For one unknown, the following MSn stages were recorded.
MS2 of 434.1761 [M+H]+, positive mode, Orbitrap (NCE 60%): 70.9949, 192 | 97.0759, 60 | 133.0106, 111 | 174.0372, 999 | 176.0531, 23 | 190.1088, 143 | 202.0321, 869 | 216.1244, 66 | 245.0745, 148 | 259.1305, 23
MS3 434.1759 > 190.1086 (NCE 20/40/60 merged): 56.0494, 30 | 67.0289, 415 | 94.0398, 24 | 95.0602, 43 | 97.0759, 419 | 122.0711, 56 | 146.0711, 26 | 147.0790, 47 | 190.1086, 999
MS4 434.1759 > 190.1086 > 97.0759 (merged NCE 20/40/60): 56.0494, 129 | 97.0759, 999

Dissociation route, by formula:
C22H24N7OS+ -(C13H12N2OS)-> C9H12N5+ -(C4H3N3)-> C5H9N2+
FORMULA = C22H23N7OS
SMILES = n1cnc(NCCNC(=O)c2sc(-c3ccccc3)nc2C)cc1-n1nc(C)cc1C
